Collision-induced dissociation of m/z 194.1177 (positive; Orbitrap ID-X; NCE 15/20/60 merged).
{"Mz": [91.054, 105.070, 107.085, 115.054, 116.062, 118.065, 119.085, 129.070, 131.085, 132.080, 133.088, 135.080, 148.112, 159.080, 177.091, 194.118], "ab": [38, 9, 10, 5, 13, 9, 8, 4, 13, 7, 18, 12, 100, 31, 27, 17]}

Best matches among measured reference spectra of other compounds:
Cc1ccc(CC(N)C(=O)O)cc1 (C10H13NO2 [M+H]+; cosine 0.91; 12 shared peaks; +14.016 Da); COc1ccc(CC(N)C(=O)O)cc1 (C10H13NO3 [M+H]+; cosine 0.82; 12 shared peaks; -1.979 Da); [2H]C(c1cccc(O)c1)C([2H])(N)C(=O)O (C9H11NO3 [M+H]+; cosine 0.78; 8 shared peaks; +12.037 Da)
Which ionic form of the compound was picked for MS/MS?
[M+H]+
Based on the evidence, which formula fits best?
C11H15NO2
Unsaturation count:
5
Substructure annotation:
carboxylic acid, primary amine, benzene ring
Structure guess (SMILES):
Cc1ccc(CC(N)C(=O)O)cc1C
